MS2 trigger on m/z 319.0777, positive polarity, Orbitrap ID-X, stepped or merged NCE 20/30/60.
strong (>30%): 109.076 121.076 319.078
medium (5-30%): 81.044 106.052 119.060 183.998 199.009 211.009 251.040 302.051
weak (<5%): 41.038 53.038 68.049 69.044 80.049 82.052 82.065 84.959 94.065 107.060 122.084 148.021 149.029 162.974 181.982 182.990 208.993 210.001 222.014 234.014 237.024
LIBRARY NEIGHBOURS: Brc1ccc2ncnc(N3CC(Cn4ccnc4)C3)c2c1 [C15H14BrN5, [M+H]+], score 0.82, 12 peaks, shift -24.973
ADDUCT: [M+H]+
FORMULA: C15H15ClN4S
FRAGMENTS: 302.051 C15H13ClN3S+, 121.076 C7H9N2+, 109.076 C6H9N2+
NEUTRAL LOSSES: H3N (ammonia) to 302.051
SMILES: Cc1ccc(Cl)c2sc(N3CC(Cn4ccnc4)C3)nc12
